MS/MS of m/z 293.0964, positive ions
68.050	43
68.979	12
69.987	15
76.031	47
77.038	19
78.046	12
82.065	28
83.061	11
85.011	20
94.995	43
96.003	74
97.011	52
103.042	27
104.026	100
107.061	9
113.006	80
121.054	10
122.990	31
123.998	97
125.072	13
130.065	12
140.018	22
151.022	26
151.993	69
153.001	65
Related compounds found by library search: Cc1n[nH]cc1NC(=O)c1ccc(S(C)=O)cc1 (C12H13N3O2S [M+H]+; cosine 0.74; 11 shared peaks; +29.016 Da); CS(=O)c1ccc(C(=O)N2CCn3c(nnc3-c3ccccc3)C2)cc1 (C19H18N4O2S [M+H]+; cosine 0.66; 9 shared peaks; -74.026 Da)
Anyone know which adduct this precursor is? [M+H]+
MONOISOTOPIC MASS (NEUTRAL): 292.0882
Candidate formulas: C12H10F2N6O (+2.4 ppm), C14H16N2O3S (+3.3 ppm), C8H18F2N2O5S (-4.5 ppm); 49 CHNOPSFCl formulas within 10 ppm
Best-fit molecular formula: C14H16N2O3S
Molecular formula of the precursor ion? C14H17N2O3S+
Report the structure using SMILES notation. Cc1noc(C)c1CNC(=O)c1ccc(S(C)=O)cc1
Instrument: Bruker timsTOF Pro 2
Energy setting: 60 eV
Collision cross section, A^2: 173.5
